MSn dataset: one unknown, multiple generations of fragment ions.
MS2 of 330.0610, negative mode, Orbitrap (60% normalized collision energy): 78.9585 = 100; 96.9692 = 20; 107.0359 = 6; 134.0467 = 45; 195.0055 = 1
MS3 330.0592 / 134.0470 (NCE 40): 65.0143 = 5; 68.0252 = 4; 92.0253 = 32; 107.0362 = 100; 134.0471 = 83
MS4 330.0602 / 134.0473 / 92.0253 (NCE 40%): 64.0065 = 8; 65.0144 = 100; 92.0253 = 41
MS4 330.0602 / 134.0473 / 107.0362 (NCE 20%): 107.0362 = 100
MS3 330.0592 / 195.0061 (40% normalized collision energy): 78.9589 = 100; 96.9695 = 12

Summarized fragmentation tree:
C10H13N5O6P-, minus C5H9O6P gives C5H4N5-, minus CH2N2 gives C4H2N3-
C10H13N5O6P-, minus C5H9O6P gives C5H4N5-, minus CHN gives C4H3N4-
C10H13N5O6P-, minus C5H5N5 gives C5H8O6P-
{"adduct": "[M-H]-", "formula": "C10H14N5O6P", "smiles": "Nc1ncnc2c1ncn2C1CC(O)C(COP(=O)(O)O)O1"}
